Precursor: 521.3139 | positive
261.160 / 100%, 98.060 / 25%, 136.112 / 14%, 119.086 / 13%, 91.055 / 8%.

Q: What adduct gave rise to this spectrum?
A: [2M+H]+
Q: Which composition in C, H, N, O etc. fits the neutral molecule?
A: C15H20N2O2
Q: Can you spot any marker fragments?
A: 91.055 = benzyl/tropylium
Q: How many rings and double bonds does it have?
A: 7
Q: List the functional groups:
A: amide; lactam; benzene ring
Q: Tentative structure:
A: CC(CNC(=O)C1CCCC(=O)N1)c1ccccc1
Q: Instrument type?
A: Bruker timsTOF Pro 2
Q: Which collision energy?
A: stepped 20/40/60 eV
Q: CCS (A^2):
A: 227.4
